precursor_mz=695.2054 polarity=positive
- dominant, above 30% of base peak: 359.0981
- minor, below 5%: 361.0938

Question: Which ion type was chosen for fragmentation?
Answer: [2M+Na]+
Question: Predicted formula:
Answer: C15H20N4OS2
Question: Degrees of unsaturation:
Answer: 8
Question: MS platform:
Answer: Bruker timsTOF Pro 2
Question: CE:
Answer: 20 eV
Question: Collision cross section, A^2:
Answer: 257.5
